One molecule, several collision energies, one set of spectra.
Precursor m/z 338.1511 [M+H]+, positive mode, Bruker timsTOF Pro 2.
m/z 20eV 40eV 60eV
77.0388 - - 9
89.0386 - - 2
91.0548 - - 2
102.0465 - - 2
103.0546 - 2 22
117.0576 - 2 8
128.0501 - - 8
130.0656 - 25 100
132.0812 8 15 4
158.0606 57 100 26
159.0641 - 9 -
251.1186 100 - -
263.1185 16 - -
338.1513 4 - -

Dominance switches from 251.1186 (C16H15N2O+) to 130.0656 (C9H8N+) across the collision energy range.
Question: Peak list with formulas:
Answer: 263.1185 C17H15N2O+, 251.1186 C16H15N2O+, 158.0606 C10H8NO+, 132.0812 C9H10N+, 130.0656 C9H8N+
Question: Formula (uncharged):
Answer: C19H19N3O3
Question: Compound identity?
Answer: methyl N-{[4-(1-methyl-1H-indole-4-amido)phenyl]methyl}carbamate
Question: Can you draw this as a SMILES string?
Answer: COC(=O)NCc1ccc(NC(=O)c2cccc3c2ccn3C)cc1
